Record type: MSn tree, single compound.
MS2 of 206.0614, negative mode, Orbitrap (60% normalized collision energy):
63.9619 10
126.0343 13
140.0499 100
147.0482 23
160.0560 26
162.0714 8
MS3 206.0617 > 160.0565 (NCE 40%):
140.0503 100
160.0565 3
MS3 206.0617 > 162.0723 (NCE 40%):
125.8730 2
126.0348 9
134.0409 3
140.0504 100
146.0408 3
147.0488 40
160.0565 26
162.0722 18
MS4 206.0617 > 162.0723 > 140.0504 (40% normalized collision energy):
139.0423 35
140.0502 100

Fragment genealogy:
C11H9FNO2- -(CH2O2)-> C10H7FN-
C11H9FNO2- -(CO2)-> C10H9FN- -(FH3)-> C10H6N-
ADDUCT	[M-H]-
FORMULA	C11H10FNO2
SMILES	Cc1[nH]c2ccc(F)cc2c1CC(=O)O
